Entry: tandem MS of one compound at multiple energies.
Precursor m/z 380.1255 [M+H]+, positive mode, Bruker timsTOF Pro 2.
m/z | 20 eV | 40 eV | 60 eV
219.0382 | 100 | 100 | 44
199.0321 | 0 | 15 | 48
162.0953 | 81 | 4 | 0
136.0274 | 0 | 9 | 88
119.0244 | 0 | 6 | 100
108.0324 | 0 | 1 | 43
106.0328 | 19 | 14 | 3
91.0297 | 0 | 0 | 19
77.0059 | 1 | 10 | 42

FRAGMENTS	162.0953 C7H16NOS+; 119.0244 C6H3N2O+; 108.0324 C5H4N2O+; 106.0328 C3H8NOS+; 77.0059 C2H5OS+
FORMULA	C15H20F3N3O3S
SMILES	CC1(C)CCN(C(=O)Nc2ccc(OCC(F)(F)F)nc2)CCS1=O
